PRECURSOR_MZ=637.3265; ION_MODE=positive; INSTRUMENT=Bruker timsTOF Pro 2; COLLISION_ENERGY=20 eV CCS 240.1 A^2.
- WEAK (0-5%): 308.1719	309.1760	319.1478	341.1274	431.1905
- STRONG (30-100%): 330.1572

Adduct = [2M+Na]+
Formula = C19H21N3O
